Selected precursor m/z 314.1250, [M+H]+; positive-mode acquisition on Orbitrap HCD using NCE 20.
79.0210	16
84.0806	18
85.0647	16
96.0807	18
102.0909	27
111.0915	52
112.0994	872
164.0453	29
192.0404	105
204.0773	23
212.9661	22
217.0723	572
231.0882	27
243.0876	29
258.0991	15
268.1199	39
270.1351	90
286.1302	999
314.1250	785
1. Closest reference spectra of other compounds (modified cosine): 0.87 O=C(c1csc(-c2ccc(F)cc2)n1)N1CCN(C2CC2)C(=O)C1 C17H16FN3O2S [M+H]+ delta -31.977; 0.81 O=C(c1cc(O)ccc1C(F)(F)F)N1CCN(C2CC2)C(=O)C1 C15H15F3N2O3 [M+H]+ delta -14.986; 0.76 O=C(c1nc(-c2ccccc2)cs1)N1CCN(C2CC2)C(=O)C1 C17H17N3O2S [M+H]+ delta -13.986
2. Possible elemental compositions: C15H15N5O3 (+0.7 ppm), C8H21ClN7O2P (-1.8 ppm), C12H19ClF3N3O (+2.7 ppm), C12H22ClF2N3S (-4.4 ppm); 19 CHNOPSFCl formulas within 5 ppm
3. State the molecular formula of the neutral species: C15H15N5O3
4. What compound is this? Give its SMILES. O=C(c1cc2c(=O)nc[nH]c2cn1)N1CCN(C2CC2)C(=O)C1
